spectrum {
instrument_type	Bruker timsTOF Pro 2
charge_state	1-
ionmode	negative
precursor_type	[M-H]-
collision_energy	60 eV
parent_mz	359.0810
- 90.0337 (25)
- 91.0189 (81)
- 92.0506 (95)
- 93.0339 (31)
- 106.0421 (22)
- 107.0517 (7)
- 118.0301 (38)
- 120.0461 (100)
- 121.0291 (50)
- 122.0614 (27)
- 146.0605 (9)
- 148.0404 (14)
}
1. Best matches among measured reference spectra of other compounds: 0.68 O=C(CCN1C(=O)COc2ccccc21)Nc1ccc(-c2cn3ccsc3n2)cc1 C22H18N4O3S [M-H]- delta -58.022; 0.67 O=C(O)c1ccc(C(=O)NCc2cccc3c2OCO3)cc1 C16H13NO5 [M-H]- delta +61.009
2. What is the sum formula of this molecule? C18H17ClN2O4
3. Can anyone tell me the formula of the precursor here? C18H16ClN2O4-
4. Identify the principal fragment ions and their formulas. 122.0614 C7H8NO-; 121.0291 C7H5O2-; 120.0461 C7H6NO-; 118.0301 C7H4NO-; 93.0339 C6H5O-; 92.0506 C6H6N-; 91.0189 C6H3O-; 90.0337 C6H4N-
5. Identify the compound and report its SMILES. O=C(CCNC(=O)c1ccc(Cl)cc1)NCc1ccc2c(c1)OCO2
